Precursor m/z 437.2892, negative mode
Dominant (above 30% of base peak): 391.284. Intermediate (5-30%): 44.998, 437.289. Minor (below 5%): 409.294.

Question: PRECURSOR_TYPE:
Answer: [M+HCOO]-
Question: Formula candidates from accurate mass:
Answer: C25H41FS (-0.8 ppm), C18H41N4O3P (-1.6 ppm), C22H42F2OS (-3.7 ppm), C24H40O4 (-4.2 ppm); 11 CHNOPSFCl formulas within 5 ppm
Question: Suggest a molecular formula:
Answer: C24H40O4
Question: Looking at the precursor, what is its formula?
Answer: C25H41O6-
Question: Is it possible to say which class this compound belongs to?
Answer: Steroids and steroid derivatives / Bile acids, alcohols and derivatives
Question: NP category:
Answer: Terpenoids; Steroids
Question: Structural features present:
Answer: carboxylic acid, alcohol, steroid-type tetracycle
Question: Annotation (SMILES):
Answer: CC(CCC(=O)O)C1CCC2C3C(O)CC4CC(O)CCC4(C)C3CCC12C
Question: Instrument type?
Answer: Orbitrap ID-X
Question: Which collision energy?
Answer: NCE 15%
